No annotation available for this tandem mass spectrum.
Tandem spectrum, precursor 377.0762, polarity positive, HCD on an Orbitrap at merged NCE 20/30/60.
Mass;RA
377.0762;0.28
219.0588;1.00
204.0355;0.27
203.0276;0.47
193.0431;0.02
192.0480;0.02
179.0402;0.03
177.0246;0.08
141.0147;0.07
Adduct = [M+H]+
Formula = C18H14F2N2O3S
Smiles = COc1cccc2sc(N3CC(OC(=O)c4c(F)cccc4F)C3)nc12
